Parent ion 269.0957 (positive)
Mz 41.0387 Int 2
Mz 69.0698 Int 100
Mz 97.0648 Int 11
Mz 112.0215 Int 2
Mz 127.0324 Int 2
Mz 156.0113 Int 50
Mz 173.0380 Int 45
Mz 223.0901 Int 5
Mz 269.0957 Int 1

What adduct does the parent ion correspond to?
[M+H]+
Molecular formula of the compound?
C12H16N2O3S
Main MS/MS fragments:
223.0901 C11H15N2OS+; 173.0380 C6H9N2O2S+; 156.0113 C6H6NO2S+; 97.0648 C6H9O+; 69.0698 C5H9+
In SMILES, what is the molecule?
O=C(O)Cc1csc(CNC(=O)C2CCCC2)n1
MS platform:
Orbitrap ID-X
Collision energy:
NCE 30
